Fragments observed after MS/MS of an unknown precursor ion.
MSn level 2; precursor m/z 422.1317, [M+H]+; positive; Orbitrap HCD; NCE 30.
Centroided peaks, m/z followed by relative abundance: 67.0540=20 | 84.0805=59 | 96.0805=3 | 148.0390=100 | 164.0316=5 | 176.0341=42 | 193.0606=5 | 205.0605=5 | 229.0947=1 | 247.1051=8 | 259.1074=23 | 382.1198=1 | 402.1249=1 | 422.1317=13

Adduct [M+H]+ -> M = 422.1317 - 1.0073 = 421.1244 Da
Neutral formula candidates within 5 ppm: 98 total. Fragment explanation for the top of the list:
C16H23ClF2N5O2P -0.4 ppm, 100%
C15H19ClF3N7O2 +0.8 ppm, 100%
C14H19F3N7O3P +1.2 ppm, 100%
C20H18F3N3O4 -1.2 ppm, 100%
Both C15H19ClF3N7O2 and C20H18F3N3O4 rationalize the MS/MS pattern to the same extent, and the correct formula is C20H18F3N3O4 (-1.2 ppm, RDBE 12).
Product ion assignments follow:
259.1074 C14H15N2O3+, loss of C6H4F3NO
247.1051 C11H14F3N2O+, loss of C9H5NO3
176.0341 C9H6NO3+, loss of C11H13F3N2O
164.0316 C6H5F3NO+, loss of C14H14N2O3
148.0390 C8H6NO2+, loss of C12H13F3N2O2
84.0805 C5H10N+, loss of C15H9F3N2O4
67.0540 C5H7+, loss of C15H12F3N3O4
Record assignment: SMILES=O=C(Cn1c(=O)oc2ccccc21)N1CCC(COc2cccc(C(F)(F)F)n2)C1; formula=C20H18F3N3O4
